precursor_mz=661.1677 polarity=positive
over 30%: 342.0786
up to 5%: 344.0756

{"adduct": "[2M+Na]+", "neutral_mass": "319.0888", "formula": "C16H15ClFN3O", "instrument": "Bruker timsTOF Pro 2", "collision_energy": "40 eV", "ccs": "253.7"}
